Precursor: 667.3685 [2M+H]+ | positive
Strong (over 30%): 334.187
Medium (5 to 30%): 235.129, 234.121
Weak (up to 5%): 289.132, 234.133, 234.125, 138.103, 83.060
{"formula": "C16H23N5O3", "fragments": "334.187 C16H24N5O3+, 138.103 C7H12N3+", "groups": "amide, lactam, piperazine, imidazole", "smiles": "CCN1C(=O)CCC(C(=O)N2CCNC(=O)C2)C1c1nccn1C", "instrument": "Bruker timsTOF Pro 2", "collision_energy": "40 eV", "ccs": "242.6"}
